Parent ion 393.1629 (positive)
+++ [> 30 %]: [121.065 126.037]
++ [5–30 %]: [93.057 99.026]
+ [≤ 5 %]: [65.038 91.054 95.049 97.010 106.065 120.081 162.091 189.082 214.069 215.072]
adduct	[M+H]+
candidate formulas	C23H24N2O2S (-0.6 ppm), C18H27F2O5P (-2.0 ppm), C18H19F3N6O (-4.1 ppm); 61 CHNOPSFCl formulas within 5 ppm
formula	C23H24N2O2S
precursor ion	C23H25N2O2S+
fragments	126.037 C6H8NS+, 121.065 C8H9O+, 99.026 C5H7S+, 97.010 C5H5S+, 93.057 C6H7N+
diagnostic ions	121.065 = methoxybenzyl
smiles	O(C)c1ccc(CC(=O)NCC(c2cccs2)N2CCc3ccccc32)cc1
instrument	Orbitrap ID-X
collision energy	NCE 60
